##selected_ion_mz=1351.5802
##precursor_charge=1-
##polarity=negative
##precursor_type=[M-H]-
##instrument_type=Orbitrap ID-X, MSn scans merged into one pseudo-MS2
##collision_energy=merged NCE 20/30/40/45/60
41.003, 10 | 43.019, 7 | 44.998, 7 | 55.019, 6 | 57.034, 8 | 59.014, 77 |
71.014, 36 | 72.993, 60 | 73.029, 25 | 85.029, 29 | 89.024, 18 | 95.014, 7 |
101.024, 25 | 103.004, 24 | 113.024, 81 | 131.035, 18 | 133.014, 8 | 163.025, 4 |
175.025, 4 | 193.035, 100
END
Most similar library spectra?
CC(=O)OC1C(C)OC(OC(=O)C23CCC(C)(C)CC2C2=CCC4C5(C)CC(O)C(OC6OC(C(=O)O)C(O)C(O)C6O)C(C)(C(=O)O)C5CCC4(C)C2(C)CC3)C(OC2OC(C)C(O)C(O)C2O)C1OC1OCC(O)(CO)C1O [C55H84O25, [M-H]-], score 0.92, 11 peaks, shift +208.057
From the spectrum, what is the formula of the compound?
C62H96O32
Annotate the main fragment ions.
193.035 C6H9O7-; 113.024 C5H5O3-; 101.024 C4H5O3-; 85.029 C4H5O2-; 73.029 C3H5O2-; 72.993 C2HO3-; 71.014 C3H3O2-; 59.014 C2H3O2-
Name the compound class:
Terpene glycosides
Connectivity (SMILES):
CC(=O)OC1C(C)OC(OC(=O)C23CCC4(C)C(=CCC5C6(C)CC(O)C(OC7OC(C(=O)O)C(O)C(O)C7O)C(C)(C(=O)O)C6CCC54C)C2CC(C)(C)CC3O)C(OC2OC(C)C(O)C(OC3OC(CO)C(O)C(O)C3O)C2O)C1OC1OC(CO)C(O)C(O)C1O
